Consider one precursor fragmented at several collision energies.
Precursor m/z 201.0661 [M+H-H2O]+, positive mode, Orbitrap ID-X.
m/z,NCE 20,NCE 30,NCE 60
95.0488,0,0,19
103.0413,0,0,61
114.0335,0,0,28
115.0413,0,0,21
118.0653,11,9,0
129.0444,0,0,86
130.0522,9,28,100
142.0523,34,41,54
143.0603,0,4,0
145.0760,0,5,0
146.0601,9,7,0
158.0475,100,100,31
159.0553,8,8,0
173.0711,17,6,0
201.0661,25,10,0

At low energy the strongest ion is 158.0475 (C9H6N2O+), but at high energy 130.0522 (C8H6N2+) outgrows it.
Empirical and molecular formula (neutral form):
C11H10N2O3
Tentative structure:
COc1ccc(-n2ccc(C(=O)O)n2)cc1
